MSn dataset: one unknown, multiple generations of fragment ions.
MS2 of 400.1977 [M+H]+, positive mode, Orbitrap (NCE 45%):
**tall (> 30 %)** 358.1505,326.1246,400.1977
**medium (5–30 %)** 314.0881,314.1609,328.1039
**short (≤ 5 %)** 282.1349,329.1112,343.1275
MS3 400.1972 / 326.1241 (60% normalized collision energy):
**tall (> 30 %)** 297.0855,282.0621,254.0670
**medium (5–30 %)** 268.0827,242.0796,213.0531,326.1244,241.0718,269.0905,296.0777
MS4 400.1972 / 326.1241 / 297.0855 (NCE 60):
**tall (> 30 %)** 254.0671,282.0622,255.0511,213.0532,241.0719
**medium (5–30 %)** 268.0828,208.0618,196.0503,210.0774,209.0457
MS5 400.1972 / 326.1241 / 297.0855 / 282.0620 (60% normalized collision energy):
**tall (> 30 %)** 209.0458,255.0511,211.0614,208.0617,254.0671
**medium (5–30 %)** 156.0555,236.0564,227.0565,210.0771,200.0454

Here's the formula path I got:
C20H26N5O4+, minus C4H10O gives C16H16N5O3+, minus C2H5 gives C14H11N5O3+, minus CH3 gives C13H8N5O3+
{"formula": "C20H25N5O4", "smiles": "CCC1C(=O)N(C)c2cnc(Nc3ccc(C(=O)O)cc3OC)nc2N1C(C)C"}
